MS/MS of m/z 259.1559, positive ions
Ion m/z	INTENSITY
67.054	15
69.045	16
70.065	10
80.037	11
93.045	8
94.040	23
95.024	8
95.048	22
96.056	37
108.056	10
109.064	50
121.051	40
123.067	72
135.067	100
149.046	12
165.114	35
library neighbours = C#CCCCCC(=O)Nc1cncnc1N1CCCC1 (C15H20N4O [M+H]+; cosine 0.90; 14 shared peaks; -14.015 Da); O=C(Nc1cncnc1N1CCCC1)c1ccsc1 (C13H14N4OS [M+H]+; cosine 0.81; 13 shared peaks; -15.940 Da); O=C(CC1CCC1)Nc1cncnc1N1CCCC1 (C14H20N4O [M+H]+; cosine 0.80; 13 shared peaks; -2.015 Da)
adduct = [M+H]+
formula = C14H18N4O
precursor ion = C14H19N4O+
diagnostic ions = 70.065 = pyrrolinium (proline/pyrrolidine immonium)
smiles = O=C(Nc1cncnc1N1CCCC1)C1CC=CC1
instrument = Bruker timsTOF Pro 2
collision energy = 60 eV
ccs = 161.2
